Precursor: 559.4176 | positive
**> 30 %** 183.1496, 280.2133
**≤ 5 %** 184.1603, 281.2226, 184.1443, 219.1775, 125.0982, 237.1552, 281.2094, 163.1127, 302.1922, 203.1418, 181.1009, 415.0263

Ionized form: [2M+H]+. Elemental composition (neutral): C14H25N5O. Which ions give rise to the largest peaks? 280.2133 C14H26N5O+; 183.1496 C10H19N2O+. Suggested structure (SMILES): CCc1nncn1CCNC(=O)N1CCCC(C)CC1. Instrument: Bruker timsTOF Pro 2. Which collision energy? 20/40/60 eV combined. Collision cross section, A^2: 240.7.
